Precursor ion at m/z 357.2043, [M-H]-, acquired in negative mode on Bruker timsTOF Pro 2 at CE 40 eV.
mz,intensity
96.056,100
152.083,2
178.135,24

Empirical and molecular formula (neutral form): C18H26N6O2. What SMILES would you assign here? Cc1noc(C2CCN(C(=O)Nc3nn(C4CCCCC4)cc3C)C2)n1.
